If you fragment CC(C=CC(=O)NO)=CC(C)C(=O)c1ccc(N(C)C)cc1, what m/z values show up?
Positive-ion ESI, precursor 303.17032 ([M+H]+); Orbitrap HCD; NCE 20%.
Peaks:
(121.06487 4);(121.08868 3);(122.09648 12);(126.05502 5);(128.07071 2);(136.07587 3);(148.07581 100);(149.05989 5);(178.12309 7);(242.15462 2);
(270.14975 10);(303.17148 5)
